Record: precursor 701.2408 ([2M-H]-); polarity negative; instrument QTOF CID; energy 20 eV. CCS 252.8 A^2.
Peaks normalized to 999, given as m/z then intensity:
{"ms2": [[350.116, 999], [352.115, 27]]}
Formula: C18H22ClNO4
